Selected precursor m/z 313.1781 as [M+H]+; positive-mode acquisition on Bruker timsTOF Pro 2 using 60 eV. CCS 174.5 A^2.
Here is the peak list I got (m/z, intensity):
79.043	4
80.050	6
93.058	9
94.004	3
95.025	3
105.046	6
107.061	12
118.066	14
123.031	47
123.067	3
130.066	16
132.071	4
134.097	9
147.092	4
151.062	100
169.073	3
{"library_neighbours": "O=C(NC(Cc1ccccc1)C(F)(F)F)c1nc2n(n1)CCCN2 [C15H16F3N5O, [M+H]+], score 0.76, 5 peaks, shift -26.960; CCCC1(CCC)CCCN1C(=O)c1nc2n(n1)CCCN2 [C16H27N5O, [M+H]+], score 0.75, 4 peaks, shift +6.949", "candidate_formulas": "C15H24F4O2 (-1.3 ppm), C16H20N6O (+3.1 ppm), C12H28N2O5S (-3.4 ppm), C15H30ClFOS (+5.9 ppm); 30 CHNOPSFCl formulas within 10 ppm", "formula": "C16H20N6O", "fragments": "151.062 C6H7N4O+; 130.066 C9H8N+; 123.031 C4H3N4O+", "smiles": "c1cc(C2N(C(=O)c3nc4n(n3)CCCN4)CC2(C)C)ccn1"}
